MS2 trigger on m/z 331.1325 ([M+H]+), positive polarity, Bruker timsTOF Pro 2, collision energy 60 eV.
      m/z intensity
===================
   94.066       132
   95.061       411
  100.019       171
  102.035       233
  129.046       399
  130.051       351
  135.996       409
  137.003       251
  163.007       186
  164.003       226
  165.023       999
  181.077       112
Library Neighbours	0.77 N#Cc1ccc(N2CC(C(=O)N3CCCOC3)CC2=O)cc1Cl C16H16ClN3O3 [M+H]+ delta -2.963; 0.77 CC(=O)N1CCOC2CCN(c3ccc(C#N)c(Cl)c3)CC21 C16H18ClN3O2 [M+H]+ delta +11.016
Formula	C17H19ClN4O
Groups	methoxy, aniline nitrogen, nitrile, benzene ring, pyrrolidine, pyrazole, aryl chloride
Smiles	COCC1CN(c2ccc(C#N)c(Cl)c2)CC1c1cnn(C)c1
